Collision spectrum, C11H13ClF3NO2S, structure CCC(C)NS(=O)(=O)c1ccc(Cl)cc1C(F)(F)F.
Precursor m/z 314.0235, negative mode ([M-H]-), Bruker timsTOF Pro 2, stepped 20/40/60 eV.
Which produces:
| m/z | rel. int. |
|---|---|
| 63.963 | 4 |
| 178.988 | 40 |
| 190.043 | 6 |
| 244.020 | 13 |
| 250.062 | 59 |
| 314.023 | 100 |
CCS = 158.3
